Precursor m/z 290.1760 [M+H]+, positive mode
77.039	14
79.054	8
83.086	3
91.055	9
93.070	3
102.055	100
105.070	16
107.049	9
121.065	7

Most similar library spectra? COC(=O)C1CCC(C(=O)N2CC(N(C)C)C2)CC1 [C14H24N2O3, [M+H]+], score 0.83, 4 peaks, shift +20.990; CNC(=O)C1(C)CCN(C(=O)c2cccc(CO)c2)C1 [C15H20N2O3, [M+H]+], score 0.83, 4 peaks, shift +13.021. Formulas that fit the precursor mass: C17H23NO3 (+3.2 ppm), C7H21F2N7O3 (+4.6 ppm), C12H23F4NO2 (+7.7 ppm); 12 CHNOPSFCl formulas within 10 ppm. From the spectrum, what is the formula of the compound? C17H23NO3. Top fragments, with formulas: 105.070 C8H9+, 102.055 C4H8NO2+, 77.039 C6H5+. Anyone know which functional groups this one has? amide; benzene ring. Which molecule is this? 2-(cyclohexyloxy)-1-(2,3,4,5-tetrahydro-1,4-benzoxazepin-4-yl)ethan-1-one. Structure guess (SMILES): O=C(COC1CCCCC1)N1CCOc2ccccc2C1. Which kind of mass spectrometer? Bruker timsTOF Pro 2. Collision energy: 60 eV. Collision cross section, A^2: 170.8.
